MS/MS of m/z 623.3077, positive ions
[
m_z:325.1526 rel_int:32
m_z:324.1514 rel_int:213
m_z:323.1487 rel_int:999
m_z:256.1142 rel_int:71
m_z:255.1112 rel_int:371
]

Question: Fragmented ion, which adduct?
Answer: [2M+Na]+
Question: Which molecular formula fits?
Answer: C16H20N4O2
Question: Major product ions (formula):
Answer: 323.1487 C16H20N4NaO2+, 255.1112 C13H16N2NaO2+
Question: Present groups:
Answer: amide, benzene ring, pyrazole
Question: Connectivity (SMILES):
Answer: CC(C)C(=O)Nc1ccc(NC(=O)CCn2cccn2)cc1
Question: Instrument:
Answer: Bruker timsTOF Pro 2
Question: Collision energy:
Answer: stepped 20/40/60 eV
Question: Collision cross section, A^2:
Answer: 234.3
